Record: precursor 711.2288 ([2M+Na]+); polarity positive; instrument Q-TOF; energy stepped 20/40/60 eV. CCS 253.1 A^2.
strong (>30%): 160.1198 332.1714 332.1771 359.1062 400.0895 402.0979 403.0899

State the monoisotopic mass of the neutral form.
344.1195
Chemical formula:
C18H20N2O3S
Annotation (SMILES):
CCN(C)c1ccc(C(=O)NC2CS(=O)(=O)c3ccccc32)cc1
